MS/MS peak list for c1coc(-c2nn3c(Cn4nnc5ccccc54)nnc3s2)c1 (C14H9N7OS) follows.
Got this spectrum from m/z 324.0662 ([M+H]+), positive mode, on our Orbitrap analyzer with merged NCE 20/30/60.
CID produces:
83.990 100
108.031 37
110.990 19
119.060 15
203.039 12
205.018 91
206.026 51
324.066 13
